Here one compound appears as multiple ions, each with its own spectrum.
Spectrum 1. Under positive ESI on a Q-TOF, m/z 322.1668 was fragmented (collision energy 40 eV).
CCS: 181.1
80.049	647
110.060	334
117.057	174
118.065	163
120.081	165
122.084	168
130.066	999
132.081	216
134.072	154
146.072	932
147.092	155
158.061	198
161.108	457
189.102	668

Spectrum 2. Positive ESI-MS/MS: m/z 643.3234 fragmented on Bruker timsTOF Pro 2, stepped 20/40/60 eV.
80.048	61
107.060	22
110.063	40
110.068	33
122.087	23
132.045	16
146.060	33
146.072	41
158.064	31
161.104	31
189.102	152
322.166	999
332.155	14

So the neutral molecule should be 321.1595 from 322.1668 as [M+H]+; 321.1581 from 643.3234 as [2M+H]+.
Question: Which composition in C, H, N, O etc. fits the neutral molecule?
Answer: C18H19N5O
Question: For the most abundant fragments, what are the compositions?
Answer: from the [M+H]+ precursor, 189.102 C11H13N2O+; 161.108 C10H13N2+; 146.072 C8H8N3+; 130.066 C9H8N+; 80.049 C5H6N+
Question: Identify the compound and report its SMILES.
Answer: Cc1ccc(C#N)c(NCC2CC(=O)N(C)C2c2ccncc2)n1
